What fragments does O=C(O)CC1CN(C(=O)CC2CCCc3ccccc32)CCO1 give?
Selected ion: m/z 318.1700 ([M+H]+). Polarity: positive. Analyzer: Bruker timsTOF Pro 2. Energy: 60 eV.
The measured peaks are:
82.0654 [24] (C5H8N+); 86.0605 [87] (C4H8NO+); 91.0546 [989] (C7H7+); 115.0541 [150] (C9H7+); 116.0621 [258] (C9H8+); 128.0624 [26] (C10H8+); 129.0700 [182] (C10H9+); 131.0858 [1000] (C10H11+)
CCS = 172.0
